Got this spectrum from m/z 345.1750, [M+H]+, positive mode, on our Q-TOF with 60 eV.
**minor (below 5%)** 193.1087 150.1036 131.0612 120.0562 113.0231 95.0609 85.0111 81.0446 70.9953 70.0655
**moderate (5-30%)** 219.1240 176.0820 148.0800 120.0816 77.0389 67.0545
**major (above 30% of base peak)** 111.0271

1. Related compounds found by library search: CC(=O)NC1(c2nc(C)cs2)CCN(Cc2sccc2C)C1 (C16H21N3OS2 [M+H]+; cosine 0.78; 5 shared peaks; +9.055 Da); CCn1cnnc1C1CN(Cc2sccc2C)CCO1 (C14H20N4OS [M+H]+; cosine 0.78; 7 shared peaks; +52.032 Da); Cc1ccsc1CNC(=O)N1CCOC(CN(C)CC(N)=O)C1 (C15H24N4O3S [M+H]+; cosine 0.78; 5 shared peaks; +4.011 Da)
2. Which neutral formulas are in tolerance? C15H31ClFO3P (-1.8 ppm), C18H24N4OS (+1.9 ppm), C14H24N4O6 (-5.4 ppm), C15H30F2O2S2 (+6.4 ppm), C15H20N8O2 (-9.3 ppm); 49 CHNOPSFCl formulas within 10 ppm
3. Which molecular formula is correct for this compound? C18H24N4OS
4. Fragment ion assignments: 219.1240 C11H15N4O+; 193.1087 C9H13N4O+; 176.0820 C9H10N3O+; 150.1036 C8H12N3+; 111.0271 C6H7S+
5. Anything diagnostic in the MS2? 70.0655 = pyrrolinium (proline/pyrrolidine immonium)
6. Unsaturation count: 9
7. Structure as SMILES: Cc1ccsc1CN(C(=O)c1ccc(N2CCCC2)nn1)C(C)C
